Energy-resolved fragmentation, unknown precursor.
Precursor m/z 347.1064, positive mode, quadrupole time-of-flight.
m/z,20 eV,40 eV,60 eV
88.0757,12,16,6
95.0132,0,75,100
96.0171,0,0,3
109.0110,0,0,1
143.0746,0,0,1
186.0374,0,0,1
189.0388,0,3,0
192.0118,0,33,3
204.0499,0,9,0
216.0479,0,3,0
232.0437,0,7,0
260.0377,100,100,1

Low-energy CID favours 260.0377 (C13H10NO3S+), whereas high-energy CID favours 95.0132 (C5H3O2+).
What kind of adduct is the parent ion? [M+H]+
Predicted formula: C17H18N2O4S
Please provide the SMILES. O=C(Nc1sc2c(c1C(=O)N1CCOCC1)CCC2)c1ccco1
